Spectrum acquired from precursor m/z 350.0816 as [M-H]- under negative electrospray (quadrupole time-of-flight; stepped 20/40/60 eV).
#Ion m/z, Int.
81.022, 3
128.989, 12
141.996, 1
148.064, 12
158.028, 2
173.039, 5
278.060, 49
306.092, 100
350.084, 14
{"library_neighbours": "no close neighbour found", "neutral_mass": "351.0889", "formula": "C15H17N3O5S", "smiles": "c1(C(=O)O)cc(S(=O)(=O)N(C)c2ccc(C(N)=O)cc2)cn1CC"}
